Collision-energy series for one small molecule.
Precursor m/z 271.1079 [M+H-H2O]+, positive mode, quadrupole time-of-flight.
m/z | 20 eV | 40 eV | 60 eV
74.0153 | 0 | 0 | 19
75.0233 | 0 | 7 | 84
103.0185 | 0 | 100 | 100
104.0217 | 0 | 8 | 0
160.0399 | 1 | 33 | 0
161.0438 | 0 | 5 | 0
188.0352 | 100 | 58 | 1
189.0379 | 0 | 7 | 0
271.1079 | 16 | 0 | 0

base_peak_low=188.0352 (C10H6NO3+); base_peak_high=103.0185 (C7H3O+)
{"fragments": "188.0352 C10H6NO3+, 160.0399 C9H6NO2+, 103.0185 C7H3O+, 75.0233 C6H3+, 74.0153 C6H2+", "formula": "C15H16N2O4", "smiles": "CN1C(=O)c2ccc(C(=O)NC3CC(C)(O)C3)cc2C1=O"}
